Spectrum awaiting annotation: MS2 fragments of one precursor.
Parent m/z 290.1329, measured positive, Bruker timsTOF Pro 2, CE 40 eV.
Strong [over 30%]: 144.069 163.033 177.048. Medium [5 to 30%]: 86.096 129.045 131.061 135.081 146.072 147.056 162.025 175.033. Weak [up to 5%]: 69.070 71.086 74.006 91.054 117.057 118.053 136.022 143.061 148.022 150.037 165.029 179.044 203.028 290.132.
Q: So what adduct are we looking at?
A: [M+H]+
Q: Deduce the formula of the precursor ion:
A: C15H20N3OS+
Q: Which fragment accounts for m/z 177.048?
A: C9H9N2S+
Q: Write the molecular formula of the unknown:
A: C15H19N3OS
Q: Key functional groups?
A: amide; thioether; benzene ring; pyrimidine
Q: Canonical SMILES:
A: CC(C)C(C)NC(=O)CSc1ncnc2ccccc12
